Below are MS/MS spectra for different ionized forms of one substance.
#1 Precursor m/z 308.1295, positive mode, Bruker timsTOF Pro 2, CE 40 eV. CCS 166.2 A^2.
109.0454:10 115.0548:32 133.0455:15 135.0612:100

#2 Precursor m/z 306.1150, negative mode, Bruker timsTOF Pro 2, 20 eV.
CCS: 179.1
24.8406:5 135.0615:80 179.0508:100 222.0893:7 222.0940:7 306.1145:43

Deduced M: 307.1222 from 308.1295 as [M+H]+, 307.1223 from 306.1150 as [M-H]-.
formula: C16H18FNO4
fragments: from the [M-H]- precursor, 222.0940 C12H13FNO2-, 179.0508 C10H8FO2-, 135.0615 C9H8F-
smiles: O=C(O)CC1CN(C(=O)C2(c3cccc(F)c3)CC2)CCO1
